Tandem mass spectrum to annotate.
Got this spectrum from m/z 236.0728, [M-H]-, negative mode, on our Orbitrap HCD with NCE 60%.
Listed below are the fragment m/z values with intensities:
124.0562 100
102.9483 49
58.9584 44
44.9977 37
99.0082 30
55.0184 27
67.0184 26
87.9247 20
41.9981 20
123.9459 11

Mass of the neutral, [M-H]- basis: 236.0728 + 1.0073 = 237.0801 Da
At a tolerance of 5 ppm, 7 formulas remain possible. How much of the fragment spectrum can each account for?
C12H12FNO3 -0.2 ppm, 66%
C10H14F3NS +0.7 ppm, 36%
C7H13ClFN5O +3.4 ppm, 48%
C6H13FN5O2P +4.2 ppm, 30%
C15H11NO2 +4.6 ppm, 30%
Since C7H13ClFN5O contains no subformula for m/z 44.9977, and C12H12FNO3 yields CHO2-, the latter is preferred.
Fragment-based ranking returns C12H12FNO3; error = -0.2 ppm, RDBE = 7.
Explained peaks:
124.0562 C7H7FN-, loss of C5H4O3
99.0082 C4H3O3-, loss of C8H8FN
67.0184 C4H3O-, loss of C8H8FNO2
55.0184 C3H3O-, loss of C9H8FNO2
44.9977 CHO2-, loss of C11H10FNO
Here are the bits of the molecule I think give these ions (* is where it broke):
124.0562 *N(*)c1ccc(F)c(C)c1
99.0082 *C(=O)CC(*)C(=O)O
Conclusion: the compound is Cc1cc(N2CC(C(=O)O)CC2=O)ccc1F, formula C12H12FNO3.
